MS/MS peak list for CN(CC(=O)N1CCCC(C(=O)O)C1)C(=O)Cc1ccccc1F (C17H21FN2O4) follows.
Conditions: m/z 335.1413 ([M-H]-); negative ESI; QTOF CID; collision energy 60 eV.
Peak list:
**over 30%** 155.118; 128.071; 87.057
**5 to 30%** 166.074; 153.102; 135.025; 109.046
**up to 5%** 115.018
